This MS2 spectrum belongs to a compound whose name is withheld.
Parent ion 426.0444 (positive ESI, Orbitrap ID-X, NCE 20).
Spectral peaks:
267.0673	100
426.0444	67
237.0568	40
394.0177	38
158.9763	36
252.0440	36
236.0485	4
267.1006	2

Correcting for [M+H]+, the parent compound comes out at 426.0444 - 1.0073 = 425.0371 Da.
formula_candidates=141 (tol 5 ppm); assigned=C18H17Cl2N3O3S; error=+0.8 ppm; rdbe=11
Here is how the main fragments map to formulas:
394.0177 C17H14Cl2N3O2S+, loss of methanol (CH4O)
252.0440 C10H10N3O3S+, loss of C8H8Cl2
236.0485 C10H10N3O2S+, loss of C8H8Cl2O
158.9763 C7H5Cl2+, loss of C11H13N3O3S
Q: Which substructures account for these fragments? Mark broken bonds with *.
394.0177 *Cc1cnc2c(c1SCc1ccc(Cl)cc1Cl)c(=O)n(C)c(=O)n2C
158.9763 *Cc1ccc(Cl)cc1Cl
Note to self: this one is COCc1cnc2c(c1SCc1ccc(Cl)cc1Cl)c(=O)n(C)c(=O)n2C, C18H17Cl2N3O3S.
